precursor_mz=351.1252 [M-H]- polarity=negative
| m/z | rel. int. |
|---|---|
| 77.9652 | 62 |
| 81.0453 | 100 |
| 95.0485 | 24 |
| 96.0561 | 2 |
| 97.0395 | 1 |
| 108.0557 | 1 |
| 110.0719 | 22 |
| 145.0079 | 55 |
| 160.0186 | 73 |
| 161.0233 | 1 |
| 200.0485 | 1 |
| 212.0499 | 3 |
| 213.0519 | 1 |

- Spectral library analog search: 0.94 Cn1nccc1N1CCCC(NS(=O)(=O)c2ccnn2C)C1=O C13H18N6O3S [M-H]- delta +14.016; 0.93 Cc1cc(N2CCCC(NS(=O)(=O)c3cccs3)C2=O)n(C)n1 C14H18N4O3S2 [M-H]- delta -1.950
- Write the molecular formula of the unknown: C14H20N6O3S
- Parent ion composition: C14H19N6O3S-
- MS2 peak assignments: 160.0186 C4H6N3O2S-, 145.0079 C4H5N2O2S-, 110.0719 C5H8N3-, 81.0453 C4H5N2-, 77.9652 NO2S-
- Key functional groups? lactam; sulfonamide; pyrazole
- Molecular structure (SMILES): N1(c2cc(C)nn2C)CCCC(NS(=O)(=O)c2ccnn2C)C1=O
- Which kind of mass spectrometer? Bruker timsTOF Pro 2
- CE: 60 eV
- CCS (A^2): 181.1
